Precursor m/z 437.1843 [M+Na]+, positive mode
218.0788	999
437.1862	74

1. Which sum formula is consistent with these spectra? C26H26N2O3
2. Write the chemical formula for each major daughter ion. 218.0788 C10H13NNaO3+
3. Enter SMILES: c1cc(C)ccc1C(c1c[nH]c2ccccc12)N(C)C(=O)COc1ccccc1OC
4. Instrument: Orbitrap ID-X
5. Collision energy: NCE 20
